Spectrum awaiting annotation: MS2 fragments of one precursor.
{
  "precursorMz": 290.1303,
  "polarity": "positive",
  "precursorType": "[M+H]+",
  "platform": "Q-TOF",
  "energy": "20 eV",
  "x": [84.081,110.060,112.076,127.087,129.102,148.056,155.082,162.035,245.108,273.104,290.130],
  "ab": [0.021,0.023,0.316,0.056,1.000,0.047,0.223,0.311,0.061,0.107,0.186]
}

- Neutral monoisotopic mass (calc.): 289.1227
- Which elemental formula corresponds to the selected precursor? C15H17FN3O2+
- Peak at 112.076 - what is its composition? C6H10NO+
- What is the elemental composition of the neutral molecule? C15H16FN3O2
- Groups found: amide; benzene ring; indole; piperidine; aryl fluoride
- Name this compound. 1-(5-fluoro-1H-indole-2-carbonyl)piperidine-4-carboxamide
- Inferred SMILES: NC(=O)C1CCN(C(=O)c2cc3cc(F)ccc3[nH]2)CC1
